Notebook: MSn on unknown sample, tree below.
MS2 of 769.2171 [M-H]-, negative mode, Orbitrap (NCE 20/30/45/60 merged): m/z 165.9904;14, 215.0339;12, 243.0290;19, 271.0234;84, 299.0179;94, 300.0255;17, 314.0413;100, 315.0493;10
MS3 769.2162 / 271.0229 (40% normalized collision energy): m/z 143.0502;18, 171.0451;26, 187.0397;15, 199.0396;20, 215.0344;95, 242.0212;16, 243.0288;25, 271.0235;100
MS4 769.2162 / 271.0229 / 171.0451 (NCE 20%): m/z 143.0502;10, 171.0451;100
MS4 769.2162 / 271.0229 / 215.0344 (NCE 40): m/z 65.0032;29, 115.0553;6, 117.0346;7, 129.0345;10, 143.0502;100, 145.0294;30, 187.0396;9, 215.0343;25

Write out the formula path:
C34H41O20-, minus C20H34O14 gives C14H7O6-, minus C2O2 gives C12H7O4-
Elemental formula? C34H42O20. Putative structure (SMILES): COc1c(O)cc2oc(-c3ccc(O)cc3)c(OC3OC(COC4OC(C)C(O)C(O)C4O)C(O)C(O)C3OC3OC(C)C(O)C(O)C3O)c(=O)c2c1O.
